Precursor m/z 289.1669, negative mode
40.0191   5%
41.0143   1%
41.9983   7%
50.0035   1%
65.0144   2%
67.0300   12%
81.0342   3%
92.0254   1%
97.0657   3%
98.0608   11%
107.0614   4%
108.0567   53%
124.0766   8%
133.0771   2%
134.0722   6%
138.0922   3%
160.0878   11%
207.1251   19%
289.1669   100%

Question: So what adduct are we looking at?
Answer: [M-H]-
Question: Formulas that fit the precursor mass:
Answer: C15H22N4O2 (-0.3 ppm), C10H23ClN8 (+2.6 ppm), C12H23FN4O3 (-4.3 ppm); 8 CHNOPSFCl formulas within 5 ppm
Question: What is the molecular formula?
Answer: C15H22N4O2
Question: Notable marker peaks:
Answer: 41.9983 = cyanate
Question: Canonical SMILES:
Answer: N(C(=O)C1CC1C)C1CCOCC1Nc1ccnc(C)n1
Question: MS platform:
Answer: Orbitrap ID-X, MSn scans merged into one pseudo-MS2
Question: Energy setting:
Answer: NCE 20/40/45/60 merged
